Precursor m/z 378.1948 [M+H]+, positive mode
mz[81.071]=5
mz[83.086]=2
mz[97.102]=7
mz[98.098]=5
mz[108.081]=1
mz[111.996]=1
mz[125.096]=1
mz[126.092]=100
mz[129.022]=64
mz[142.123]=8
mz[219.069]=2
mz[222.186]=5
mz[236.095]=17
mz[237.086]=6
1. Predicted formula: C20H28ClN3O2
2. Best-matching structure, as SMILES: O=C(CC1CCCCC1)NC1CCC(C(=O)Nc2ncccc2Cl)CC1
3. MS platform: Bruker timsTOF Pro 2
4. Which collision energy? 40 eV
5. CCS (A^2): 192.5
